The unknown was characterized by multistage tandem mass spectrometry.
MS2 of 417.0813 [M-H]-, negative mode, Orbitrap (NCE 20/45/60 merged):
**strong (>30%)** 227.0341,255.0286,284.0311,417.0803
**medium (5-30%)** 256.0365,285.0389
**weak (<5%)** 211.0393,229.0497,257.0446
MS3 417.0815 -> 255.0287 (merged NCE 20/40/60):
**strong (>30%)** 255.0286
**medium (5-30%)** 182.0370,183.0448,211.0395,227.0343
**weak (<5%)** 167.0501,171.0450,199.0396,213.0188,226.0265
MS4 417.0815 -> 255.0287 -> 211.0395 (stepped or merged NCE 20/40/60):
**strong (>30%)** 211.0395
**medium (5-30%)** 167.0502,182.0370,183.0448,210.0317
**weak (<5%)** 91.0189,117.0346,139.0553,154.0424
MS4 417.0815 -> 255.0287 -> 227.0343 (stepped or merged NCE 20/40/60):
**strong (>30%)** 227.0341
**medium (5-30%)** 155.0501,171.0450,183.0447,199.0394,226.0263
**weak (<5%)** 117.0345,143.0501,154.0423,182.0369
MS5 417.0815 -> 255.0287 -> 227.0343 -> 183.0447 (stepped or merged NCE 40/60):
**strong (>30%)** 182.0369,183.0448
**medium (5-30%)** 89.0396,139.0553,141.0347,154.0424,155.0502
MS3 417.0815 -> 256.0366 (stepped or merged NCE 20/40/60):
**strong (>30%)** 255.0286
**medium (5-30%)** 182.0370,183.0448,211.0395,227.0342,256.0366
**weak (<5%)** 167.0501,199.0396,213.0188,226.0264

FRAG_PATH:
C20H17O10- -(C6H10O5)-> C14H7O5- -(CO2)-> C13H7O3-
C20H17O10- -(C6H10O5)-> C14H7O5- -(CO)-> C13H7O4- -(CO2)-> C12H7O2-
C20H17O10- -(C6H9O5)-> C14H8O5-
Formula: C20H18O10
Smiles: c1c(O)cc2oc(-c3ccc(O)cc3)c(OC3OCC(O)C(O)C3O)c(=O)c2c1O
